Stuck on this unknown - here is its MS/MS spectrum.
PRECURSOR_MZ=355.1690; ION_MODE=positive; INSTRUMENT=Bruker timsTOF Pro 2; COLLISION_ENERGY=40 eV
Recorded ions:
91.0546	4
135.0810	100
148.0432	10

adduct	[M+H]+
formula	C17H26N2O4S
smiles	COc1ccc(CN(C)C(=O)CC2CS(=O)(=O)CCN2C)cc1C
